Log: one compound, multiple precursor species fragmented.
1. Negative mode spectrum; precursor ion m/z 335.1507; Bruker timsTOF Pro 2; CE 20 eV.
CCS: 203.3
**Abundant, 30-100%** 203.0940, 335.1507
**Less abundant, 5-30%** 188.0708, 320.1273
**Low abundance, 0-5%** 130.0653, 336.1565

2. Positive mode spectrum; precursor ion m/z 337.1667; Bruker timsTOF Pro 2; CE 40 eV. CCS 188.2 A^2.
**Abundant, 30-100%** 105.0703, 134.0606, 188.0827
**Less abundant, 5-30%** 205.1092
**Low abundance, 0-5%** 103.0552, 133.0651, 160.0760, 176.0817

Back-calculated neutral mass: 336.1580 from 335.1507 as [M-H]-, 336.1594 from 337.1667 as [M+H]+.
formula: C19H20N4O2
fragments: from the [M-H]- precursor, 320.1273 C18H16N4O2-, 203.0940 C10H11N4O-
smiles: COc1ccc(-c2nc(CNC(=O)Cc3ccc(C)cc3)n[nH]2)cc1
